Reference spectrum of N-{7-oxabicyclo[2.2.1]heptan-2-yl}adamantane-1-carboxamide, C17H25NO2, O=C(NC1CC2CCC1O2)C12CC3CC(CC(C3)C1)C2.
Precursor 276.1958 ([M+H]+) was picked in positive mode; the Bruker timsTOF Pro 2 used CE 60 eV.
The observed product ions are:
67.0544	3	C5H7+
77.0385	12	C6H5+
79.0541	24	C6H7+
81.0699	7	C6H9+
91.0543	6
93.0702	29	C7H9+
107.0859	21	C8H11+
135.1173	100	C10H15+
CCS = 166.4
